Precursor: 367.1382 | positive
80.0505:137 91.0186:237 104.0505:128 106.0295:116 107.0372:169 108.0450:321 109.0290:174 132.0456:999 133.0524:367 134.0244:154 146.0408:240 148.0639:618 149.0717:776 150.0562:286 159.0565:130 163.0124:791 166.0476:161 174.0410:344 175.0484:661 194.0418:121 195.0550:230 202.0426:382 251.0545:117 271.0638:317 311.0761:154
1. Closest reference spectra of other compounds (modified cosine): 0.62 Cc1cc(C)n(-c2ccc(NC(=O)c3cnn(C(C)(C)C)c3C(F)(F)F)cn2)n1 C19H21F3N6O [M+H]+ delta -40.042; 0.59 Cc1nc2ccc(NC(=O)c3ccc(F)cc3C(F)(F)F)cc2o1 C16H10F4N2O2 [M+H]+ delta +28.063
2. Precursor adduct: [M+H]+
3. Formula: C17H17F3N4O2
4. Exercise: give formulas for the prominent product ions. 311.0761 C13H10F3N4O2+, 271.0638 C13H8FN4O2+, 251.0545 C11H6F3N4+, 175.0484 C7H6F3N2+, 174.0410 C7H5F3N2+, 163.0124 C5H2F3N2O+
5. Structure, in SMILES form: n1c(C)oc2ccc(NC(=O)c3cnn(C(C)(C)C)c3C(F)(F)F)cc12
6. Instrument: Bruker timsTOF Pro 2
7. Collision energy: 60 eV
8. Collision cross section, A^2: 189.8
